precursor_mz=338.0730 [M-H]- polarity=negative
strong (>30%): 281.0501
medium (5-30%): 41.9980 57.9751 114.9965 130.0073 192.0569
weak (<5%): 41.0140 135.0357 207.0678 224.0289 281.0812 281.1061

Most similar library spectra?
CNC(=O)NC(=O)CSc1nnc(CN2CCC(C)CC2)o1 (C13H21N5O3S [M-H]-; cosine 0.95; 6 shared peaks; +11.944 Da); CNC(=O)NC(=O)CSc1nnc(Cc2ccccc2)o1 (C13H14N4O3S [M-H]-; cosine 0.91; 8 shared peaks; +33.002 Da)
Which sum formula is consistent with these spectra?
C13H14FN5O3S
Annotated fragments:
281.0501 C11H10FN4O2S-; 114.9965 C3H3N2OS-; 57.9751 CNS-
Which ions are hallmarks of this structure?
41.9980 = cyanate
Deduced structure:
CNC(=O)NC(=O)CSc1nnc(CNc2ccc(F)cc2)o1
Compound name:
N-[({5-[(4-fluoroanilino)methyl]-1,3,4-oxadiazol-2-yl}sulfanyl)acetyl]-N'-methylurea
Which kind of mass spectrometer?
Orbitrap ID-X
Collision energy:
merged NCE 15/20/60
